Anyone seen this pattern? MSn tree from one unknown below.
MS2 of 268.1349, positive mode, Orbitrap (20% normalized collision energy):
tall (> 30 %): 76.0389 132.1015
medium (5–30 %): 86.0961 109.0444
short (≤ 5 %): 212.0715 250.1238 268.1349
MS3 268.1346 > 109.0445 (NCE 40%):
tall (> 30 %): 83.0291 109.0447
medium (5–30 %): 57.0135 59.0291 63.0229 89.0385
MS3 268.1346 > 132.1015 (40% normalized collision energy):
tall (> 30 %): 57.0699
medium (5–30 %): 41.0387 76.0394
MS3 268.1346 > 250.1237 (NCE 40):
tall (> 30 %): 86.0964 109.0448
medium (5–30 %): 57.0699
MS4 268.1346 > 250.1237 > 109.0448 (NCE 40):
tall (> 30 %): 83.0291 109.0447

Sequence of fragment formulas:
C14H19FNO3+ -(C7H13NO3)-> C7H6F+
C14H19FNO3+ -(C8H5FO)-> C6H14NO2+
C14H19FNO3+ -(H2O)-> C14H17FNO2+ -(C7H11NO2)-> C7H6F+
Q: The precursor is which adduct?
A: [M+H]+
Q: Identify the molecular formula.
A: C14H18FNO3
Q: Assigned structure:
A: CCC(C)N(CC(=O)O)C(=O)Cc1ccccc1F
